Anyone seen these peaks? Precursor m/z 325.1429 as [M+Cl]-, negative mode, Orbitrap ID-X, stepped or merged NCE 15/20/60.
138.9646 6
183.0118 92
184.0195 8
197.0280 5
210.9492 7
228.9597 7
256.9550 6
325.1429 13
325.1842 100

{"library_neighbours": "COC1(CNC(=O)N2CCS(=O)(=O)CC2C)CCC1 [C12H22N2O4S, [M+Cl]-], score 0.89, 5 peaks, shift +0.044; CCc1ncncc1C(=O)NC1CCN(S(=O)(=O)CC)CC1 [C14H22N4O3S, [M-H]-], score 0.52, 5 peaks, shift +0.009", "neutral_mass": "290.1743", "formula": "C15H22N4O2", "groups": "amide; pyrazole", "smiles": "Cc1onc(C)c1C(C)(C)NC(=O)c1cnn(C(C)C)c1"}
